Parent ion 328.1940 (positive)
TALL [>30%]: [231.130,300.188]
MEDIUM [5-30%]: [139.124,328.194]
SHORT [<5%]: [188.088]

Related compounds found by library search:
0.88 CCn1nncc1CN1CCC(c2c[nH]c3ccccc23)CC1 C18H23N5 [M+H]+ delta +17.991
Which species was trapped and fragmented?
[M+H]+
Formula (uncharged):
C18H22FN5
Q: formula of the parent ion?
C18H23FN5+
What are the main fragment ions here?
231.130 C14H16FN2+, 188.088 C12H11FN+
Proper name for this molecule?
3-{1-[(1-ethyl-1H-1,2,3-triazol-5-yl)methyl]piperidin-4-yl}-5-fluoro-1H-indole
SMILES:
CCn1nncc1CN1CCC(c2c[nH]c3ccc(F)cc23)CC1
Instrument:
Bruker timsTOF Pro 2
Energy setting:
20 eV
CCS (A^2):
185.9
